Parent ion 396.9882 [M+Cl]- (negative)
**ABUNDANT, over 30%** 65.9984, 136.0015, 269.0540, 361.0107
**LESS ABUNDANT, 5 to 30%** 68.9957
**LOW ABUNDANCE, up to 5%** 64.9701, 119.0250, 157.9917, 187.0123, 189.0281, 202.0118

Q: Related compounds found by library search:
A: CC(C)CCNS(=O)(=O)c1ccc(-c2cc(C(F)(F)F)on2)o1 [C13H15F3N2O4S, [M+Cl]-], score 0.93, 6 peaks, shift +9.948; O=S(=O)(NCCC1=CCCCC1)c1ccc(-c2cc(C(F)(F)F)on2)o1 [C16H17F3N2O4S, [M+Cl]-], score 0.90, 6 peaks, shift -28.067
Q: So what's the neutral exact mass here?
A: 362.0184
Q: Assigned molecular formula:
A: C13H9F3N2O5S
Q: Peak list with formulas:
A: 361.0107 C13H8F3N2O5S-; 136.0015 C4HF3NO-; 65.9984 C3NO-
Q: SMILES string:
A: O=S(=O)(NCc1ccco1)c1ccc(-c2cc(C(F)(F)F)on2)o1
Q: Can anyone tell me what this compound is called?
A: N-[(FURAN-2-YL)METHYL]-5-[5-(TRIFLUOROMETHYL)-1,2-OXAZOL-3-YL]FURAN-2-SULFONAMIDE
Q: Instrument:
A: Orbitrap ID-X, MSn scans merged into one pseudo-MS2
Q: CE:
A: NCE 15/20/40/60 merged
